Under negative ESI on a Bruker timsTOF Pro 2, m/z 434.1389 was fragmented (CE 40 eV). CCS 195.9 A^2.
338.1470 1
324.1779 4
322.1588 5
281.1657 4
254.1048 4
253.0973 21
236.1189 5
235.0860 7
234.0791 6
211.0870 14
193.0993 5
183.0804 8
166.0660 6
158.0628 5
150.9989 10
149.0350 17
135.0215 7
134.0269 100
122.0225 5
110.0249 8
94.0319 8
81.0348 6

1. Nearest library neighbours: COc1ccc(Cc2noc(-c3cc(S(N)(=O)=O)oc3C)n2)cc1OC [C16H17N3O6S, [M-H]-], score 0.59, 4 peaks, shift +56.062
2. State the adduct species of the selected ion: [M+HCOO]-
3. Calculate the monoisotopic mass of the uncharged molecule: 389.1409
4. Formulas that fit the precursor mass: C19H23N3O4S (-0.6 ppm), C15H30F2NO2PS2 (-4.3 ppm), C22H22F3NS (-4.6 ppm), C10H22F2N7O5P (+4.8 ppm), C12H23F3N5O4P (-8.4 ppm); 111 CHNOPSFCl formulas within 10 ppm
5. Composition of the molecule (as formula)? C19H23N3O4S
6. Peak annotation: 253.0973 C15H13N2O2-, 211.0870 C13H11N2O-, 149.0350 C7H5N2O2-, 134.0269 C4H8NO2S-, 94.0319 C2H8NOS-
7. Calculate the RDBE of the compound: 10
8. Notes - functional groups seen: amide, tertiary amine, sulfonamide, benzene ring, pyrrolidine, furan
9. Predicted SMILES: NC(=O)C1Cc2ccccc2CN1Cc1ccc(S(=O)(=O)N2CCCC2)o1
